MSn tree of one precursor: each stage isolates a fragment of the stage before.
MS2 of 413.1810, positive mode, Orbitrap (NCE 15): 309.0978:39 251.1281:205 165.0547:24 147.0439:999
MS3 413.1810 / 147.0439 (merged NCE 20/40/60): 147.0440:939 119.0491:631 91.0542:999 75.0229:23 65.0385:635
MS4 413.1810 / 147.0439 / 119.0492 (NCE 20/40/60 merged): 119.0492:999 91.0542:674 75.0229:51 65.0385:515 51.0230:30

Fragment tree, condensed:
C20H29O9+, minus C11H22O7 gives C9H7O2+, minus CO gives C8H7O+
- Which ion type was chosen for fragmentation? [M+H]+
- What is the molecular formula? C20H28O9
- Class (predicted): Fatty acyl glycosides
- NPClassifier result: Shikimates and Phenylpropanoids; Phenylpropanoids (C6-C3)
- Proposed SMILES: CC(CC(C)OC1OC(CO)C(O)C(O)C1O)OC(=O)C=Cc1ccc(O)cc1
